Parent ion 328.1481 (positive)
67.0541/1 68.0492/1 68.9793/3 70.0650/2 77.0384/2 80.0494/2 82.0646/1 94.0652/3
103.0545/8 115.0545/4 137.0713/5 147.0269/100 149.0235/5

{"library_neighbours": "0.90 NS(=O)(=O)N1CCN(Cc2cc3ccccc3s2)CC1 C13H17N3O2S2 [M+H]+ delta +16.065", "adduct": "[M+H]+", "formula": "C18H21N3OS", "fragments": "147.0269 C9H7S+; 137.0713 C7H9N2O+; 103.0545 C8H7+; 94.0652 C6H8N+", "groups": "tertiary amine; urea; benzene ring; pyrrolidine; thiophene", "smiles": "O=C(NCc1csc2ccccc12)N1CCC(N2CC=CC2)C1", "instrument": "Bruker timsTOF Pro 2", "collision_energy": "60 eV", "ccs": "169.3"}
